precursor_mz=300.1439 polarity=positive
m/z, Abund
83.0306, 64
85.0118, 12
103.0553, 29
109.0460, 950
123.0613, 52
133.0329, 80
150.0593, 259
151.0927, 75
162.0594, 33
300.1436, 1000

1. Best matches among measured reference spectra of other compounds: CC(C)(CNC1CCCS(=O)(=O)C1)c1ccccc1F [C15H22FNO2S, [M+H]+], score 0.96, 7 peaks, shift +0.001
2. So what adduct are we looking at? [M+H]+
3. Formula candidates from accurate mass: C15H22FNO2S (+3.7 ppm), C12H26FNO2S2 (-7.6 ppm), C10H17N7O4 (+8.1 ppm), C10H25N3O3S2 (+9.7 ppm); 24 CHNOPSFCl formulas within 10 ppm
4. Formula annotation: C15H22FNO2S
5. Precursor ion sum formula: C15H23FNO2S+
6. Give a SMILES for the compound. CC(C)(CNC1CCCS(=O)(=O)C1)c1cccc(F)c1
7. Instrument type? Bruker timsTOF Pro 2
8. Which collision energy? 20/40/60 eV combined
9. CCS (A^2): 168.0
